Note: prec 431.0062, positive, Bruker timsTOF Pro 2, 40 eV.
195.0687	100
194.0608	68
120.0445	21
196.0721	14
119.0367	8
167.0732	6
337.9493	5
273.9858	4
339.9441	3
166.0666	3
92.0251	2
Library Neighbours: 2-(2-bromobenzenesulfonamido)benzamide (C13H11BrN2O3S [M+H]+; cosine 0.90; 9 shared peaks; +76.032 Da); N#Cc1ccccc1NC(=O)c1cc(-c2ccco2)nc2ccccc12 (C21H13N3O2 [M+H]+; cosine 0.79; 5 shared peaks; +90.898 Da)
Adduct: [M+H]+
Neutral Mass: 429.9987
Formula: C19H15BrN2O3S
Fragments: 337.9493 C13H9BrNO3S+, 195.0687 C13H9NO+, 194.0608 C13H8NO+, 120.0445 C7H6NO+, 119.0367 C7H5NO+
Smiles: O=C(Nc1ccccc1)c1ccccc1NS(=O)(=O)c1ccccc1Br
